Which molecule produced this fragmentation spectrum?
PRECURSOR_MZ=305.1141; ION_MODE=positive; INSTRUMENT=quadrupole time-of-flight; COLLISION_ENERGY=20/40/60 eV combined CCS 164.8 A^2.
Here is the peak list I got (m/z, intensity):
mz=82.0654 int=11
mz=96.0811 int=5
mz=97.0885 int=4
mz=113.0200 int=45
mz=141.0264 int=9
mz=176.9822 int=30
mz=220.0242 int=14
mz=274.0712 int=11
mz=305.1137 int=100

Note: [M+H]+ assumed; M = 305.1141 - 1.0073 = 304.1068 Da.
formula_candidates=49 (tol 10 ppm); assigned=C13H18F2N2O2S; error=+3.7 ppm; rdbe=5
Annotated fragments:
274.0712 C12H14F2NO2S+, loss of methylamine (CH5N)
220.0242 C8H8F2NO2S+, loss of C5H11N
176.9822 C6H3F2O2S+, loss of C7H16N2
113.0200 C6H3F2+, loss of C7H16N2O2S
97.0885 C6H11N+, loss of C7H8F2NO2S
96.0811 C6H10N+, loss of C7H9F2NO2S
82.0654 C5H8N+, loss of C8H11F2NO2S
Putative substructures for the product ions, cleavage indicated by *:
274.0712 *CC1CCCN(S(=O)(=O)c2ccc(F)c(F)c2)C1
176.9822 *S(=O)(=O)c1ccc(F)c(F)c1
113.0200 *c1ccc(F)c(F)c1
97.0885 *CC1CCCN(*)C1
Matched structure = {[1-(3,4-difluorobenzenesulfonyl)piperidin-3-yl]methyl}(methyl)amine, C13H18F2N2O2S, CNCC1CCCN(S(=O)(=O)c2ccc(F)c(F)c2)C1
